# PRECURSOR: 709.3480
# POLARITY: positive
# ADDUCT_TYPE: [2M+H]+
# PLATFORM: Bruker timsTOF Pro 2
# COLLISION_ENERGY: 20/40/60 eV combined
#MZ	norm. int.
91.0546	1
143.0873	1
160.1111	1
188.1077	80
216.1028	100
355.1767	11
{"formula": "C19H22N4O3", "smiles": "Cn1cc(NC(=O)C(c2ccccc2)N2CCCCC2=O)cc1C(N)=O"}
